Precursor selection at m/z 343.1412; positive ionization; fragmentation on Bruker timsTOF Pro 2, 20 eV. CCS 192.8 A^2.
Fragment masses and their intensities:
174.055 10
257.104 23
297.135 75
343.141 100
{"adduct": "[M+H]+", "formula": "C17H18N4O4", "fragments": "297.135 C16H17N4O2+, 257.104 C13H13N4O2+, 174.055 C10H8NO2+", "smiles": "CC(C)(C(=O)O)n1cc(NC(=O)c2ccc3c(c2)CCC(=O)N3)cn1"}
